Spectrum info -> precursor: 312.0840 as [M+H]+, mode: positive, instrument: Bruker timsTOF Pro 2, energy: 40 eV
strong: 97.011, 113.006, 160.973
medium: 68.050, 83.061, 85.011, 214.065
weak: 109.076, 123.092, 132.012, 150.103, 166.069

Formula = C13H17N3O2S2
Smiles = Cc1csc(S(=O)(=O)N2CCC(n3cc(C)cn3)C2)c1
